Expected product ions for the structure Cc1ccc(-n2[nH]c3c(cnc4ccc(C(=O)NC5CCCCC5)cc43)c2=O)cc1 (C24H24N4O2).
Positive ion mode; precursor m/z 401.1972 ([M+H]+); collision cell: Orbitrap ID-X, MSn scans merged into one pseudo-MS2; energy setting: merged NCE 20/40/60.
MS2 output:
Peak m/z	Abundance	ion
79.0539	0.039	C6H7+
169.0634	0.038	C10H7N3+
231.0790	0.037
274.0974	0.130	C17H12N3O+
276.1130	0.281	C17H14N3O+
304.0968	0.052
319.1186	0.647	C18H15N4O2+
401.1970	1.000	C24H25N4O2+
